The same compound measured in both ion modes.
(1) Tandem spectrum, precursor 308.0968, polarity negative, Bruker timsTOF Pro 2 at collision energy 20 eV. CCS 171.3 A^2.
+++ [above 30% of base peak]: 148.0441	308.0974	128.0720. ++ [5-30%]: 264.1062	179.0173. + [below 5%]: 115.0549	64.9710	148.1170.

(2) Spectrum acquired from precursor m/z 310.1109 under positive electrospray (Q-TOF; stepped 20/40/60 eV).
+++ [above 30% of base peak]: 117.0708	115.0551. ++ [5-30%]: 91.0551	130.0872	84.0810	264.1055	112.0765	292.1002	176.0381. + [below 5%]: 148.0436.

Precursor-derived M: 309.1041 from 308.0968 as [M-H]-, 309.1036 from 310.1109 as [M+H]+.
1. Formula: C15H19NO4S
2. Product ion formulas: from the [M-H]- precursor, 264.1062 C14H18NO2S-, 179.0173 C9H7O2S-, 148.0441 C5H10NO2S-, 128.0720 C6H10NO2-
3. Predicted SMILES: O=C(O)C1CCCN(S(=O)(=O)C2Cc3ccccc3C2)C1
